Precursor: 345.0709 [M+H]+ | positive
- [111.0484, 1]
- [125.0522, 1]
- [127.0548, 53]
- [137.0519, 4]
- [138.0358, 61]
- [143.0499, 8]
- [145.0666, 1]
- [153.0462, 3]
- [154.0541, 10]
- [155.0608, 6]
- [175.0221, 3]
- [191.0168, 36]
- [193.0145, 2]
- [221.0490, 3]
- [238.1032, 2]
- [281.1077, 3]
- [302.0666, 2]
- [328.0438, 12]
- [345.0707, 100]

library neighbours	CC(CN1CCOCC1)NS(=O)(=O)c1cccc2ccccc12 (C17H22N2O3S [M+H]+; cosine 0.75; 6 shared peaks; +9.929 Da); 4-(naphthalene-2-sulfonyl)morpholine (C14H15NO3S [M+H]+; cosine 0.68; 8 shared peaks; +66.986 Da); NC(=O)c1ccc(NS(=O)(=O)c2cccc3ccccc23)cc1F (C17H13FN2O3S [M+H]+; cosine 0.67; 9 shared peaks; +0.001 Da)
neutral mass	344.0631
formula	C17H13FN2O3S
fragments	328.0438 C17H11FNO3S+; 153.0462 C7H6FN2O+; 138.0358 C7H5FNO+; 137.0519 C7H6FN2+; 127.0548 C10H7+
neutral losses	H3N (ammonia) to 328.0438
name	3-fluoro-4-(naphthalene-1-sulfonamido)benzamide
smiles	NC(=O)c1ccc(NS(=O)(=O)c2cccc3ccccc23)c(F)c1
instrument	Bruker timsTOF Pro 2
collision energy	20 eV
ccs	183.4
